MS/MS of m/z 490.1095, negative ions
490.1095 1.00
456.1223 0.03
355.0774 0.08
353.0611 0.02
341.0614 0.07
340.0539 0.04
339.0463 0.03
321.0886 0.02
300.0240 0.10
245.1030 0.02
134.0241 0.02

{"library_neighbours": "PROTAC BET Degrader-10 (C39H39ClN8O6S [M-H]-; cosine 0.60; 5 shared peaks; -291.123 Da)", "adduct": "[M-H]-", "neutral_mass": "491.1183", "formula": "C25H22ClN5O2S", "fragments": "355.0774 C18H16ClN4S-", "class": "Organoheterocyclic compounds / Thienodiazepines", "smiles": "c1(Cl)ccc(C2=NC(CC(=O)Nc3ccc(O)cc3)c3nnc(C)n3-c3sc(C)c(C)c32)cc1", "name": "birabresib", "instrument": "Orbitrap ID-X", "collision_energy": "NCE 20%"}
